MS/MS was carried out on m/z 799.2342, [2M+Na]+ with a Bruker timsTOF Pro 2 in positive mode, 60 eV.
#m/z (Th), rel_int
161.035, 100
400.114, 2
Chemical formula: C18H20N4O4S. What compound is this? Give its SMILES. CC(=O)N1CCc2ccc(S(=O)(=O)N3CCc4c(ncn(C)c4=O)C3)cc21.
